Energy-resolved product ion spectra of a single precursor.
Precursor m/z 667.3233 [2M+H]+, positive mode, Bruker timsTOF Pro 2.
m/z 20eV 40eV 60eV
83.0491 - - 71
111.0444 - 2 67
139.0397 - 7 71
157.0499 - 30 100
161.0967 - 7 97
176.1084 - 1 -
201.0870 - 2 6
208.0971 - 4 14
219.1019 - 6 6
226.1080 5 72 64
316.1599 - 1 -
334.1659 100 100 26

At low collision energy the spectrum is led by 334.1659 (C18H24NO5+); at high energy, 157.0499 (C7H9O4+) takes over.
FORMULA	C18H23NO5
SMILES	COc1ccc(C2CCCN2C(=O)C2=CC(O)C(O)C(O)C2)cc1
